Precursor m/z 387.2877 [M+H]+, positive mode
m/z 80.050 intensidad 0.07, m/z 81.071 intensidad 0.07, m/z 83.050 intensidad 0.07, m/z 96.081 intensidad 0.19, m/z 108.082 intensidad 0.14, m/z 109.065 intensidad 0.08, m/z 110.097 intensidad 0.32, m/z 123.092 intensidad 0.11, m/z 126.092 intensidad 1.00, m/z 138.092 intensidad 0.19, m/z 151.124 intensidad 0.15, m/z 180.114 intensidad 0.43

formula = C21H34N6O
fragments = 180.114 C9H14N3O+, 151.124 C9H15N2+, 123.092 C7H11N2+, 110.097 C7H12N+, 108.082 C7H10N+, 96.081 C6H10N+, 81.071 C6H9+, 80.050 C5H6N+
smiles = CCn1c(C)nnc1CN1CCCC(Cc2nc(C3CCCCCC3)no2)C1
instrument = Bruker timsTOF Pro 2
collision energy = 60 eV
ccs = 194.7
